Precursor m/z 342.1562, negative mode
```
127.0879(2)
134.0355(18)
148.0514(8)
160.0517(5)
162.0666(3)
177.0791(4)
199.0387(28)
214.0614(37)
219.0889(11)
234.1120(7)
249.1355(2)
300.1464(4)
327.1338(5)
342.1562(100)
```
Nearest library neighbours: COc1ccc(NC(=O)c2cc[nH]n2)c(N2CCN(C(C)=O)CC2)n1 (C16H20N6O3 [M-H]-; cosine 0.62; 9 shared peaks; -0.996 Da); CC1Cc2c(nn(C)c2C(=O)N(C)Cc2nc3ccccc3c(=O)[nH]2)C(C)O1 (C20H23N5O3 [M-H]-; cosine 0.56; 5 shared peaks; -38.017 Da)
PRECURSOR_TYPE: [M-H]-
Formula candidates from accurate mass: C15H23F2N5S (-2.2 ppm), C17H21N5O3 (-2.8 ppm), C10H23F2N7O2S (+9.5 ppm); 40 CHNOPSFCl formulas within 10 ppm
So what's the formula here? C17H21N5O3
Main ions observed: 219.0889 C10H11N4O2-, 214.0614 C11H8N3O2-, 134.0355 C6H4N3O-
Structural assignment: COc1ccc(NC(=O)c2ccc[nH]2)c(N2CCN(C(C)=O)CC2)n1
Instrument: Bruker timsTOF Pro 2
CE: 20/40/60 eV combined
CCS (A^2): 193.7
